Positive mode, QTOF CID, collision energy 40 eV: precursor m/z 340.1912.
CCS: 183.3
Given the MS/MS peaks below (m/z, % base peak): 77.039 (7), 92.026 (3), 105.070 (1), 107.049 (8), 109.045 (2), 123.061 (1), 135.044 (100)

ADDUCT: [M+H]+
FORMULA: C21H25NO3
SMILES: c1cccc(C)c1C1(CNC(=O)c2ccc(OC)cc2)CCOCC1
